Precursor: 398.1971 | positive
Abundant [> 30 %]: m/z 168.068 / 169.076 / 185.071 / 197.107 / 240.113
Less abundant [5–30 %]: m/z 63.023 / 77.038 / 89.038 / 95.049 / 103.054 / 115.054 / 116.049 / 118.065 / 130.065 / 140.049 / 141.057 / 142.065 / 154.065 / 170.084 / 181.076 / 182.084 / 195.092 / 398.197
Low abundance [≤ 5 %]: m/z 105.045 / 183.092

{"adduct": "[M+H]+", "candidate_formulas": "C24H23N5O (-1.1 ppm), C13H28FN7O4S (-2.3 ppm), C11H27F4N7O2S (+3.8 ppm); 34 CHNOPSFCl formulas within 5 ppm", "formula": "C24H23N5O", "fragments": "197.107 C13H13N2+, 185.071 C11H9N2O+, 169.076 C11H9N2+", "diagnostic_ions": "77.038 = phenyl", "smiles": "Cc1c(C(=O)N2CCC(c3ccc4cccnc4n3)CC2)cnn1-c1ccccc1", "instrument": "Orbitrap ID-X, MSn scans merged into one pseudo-MS2", "collision_energy": "merged NCE 20/30/40/60"}
